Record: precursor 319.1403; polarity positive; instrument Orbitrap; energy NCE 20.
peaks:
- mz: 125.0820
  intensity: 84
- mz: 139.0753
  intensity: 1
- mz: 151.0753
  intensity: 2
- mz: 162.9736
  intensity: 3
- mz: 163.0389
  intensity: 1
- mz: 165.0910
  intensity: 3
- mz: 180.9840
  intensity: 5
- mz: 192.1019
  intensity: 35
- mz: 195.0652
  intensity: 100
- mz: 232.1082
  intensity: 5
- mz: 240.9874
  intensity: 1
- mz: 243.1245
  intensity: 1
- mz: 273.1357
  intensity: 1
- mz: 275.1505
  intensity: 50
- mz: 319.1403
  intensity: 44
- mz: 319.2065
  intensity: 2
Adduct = [M+H]+
Formula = C15H18N4O4
Fragments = 275.1505 C14H19N4O2+, 195.0652 C10H11O4+, 192.1019 C11H14NO2+, 125.0820 C5H9N4+
Neutral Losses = CO2 (carbon dioxide) to 275.1505
Smiles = COc1cc(OC)cc(C(C(=O)O)N2CCn3ncnc3C2)c1
